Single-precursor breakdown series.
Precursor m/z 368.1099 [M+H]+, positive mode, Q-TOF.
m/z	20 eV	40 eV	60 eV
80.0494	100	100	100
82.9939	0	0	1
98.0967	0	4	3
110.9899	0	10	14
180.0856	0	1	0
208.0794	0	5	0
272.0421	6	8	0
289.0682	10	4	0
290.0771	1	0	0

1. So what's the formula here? C16H21N3O3S2
2. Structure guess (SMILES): CC1CCN(S(=O)(=O)c2ccc(C(=O)NCc3ccc[nH]3)s2)CC1
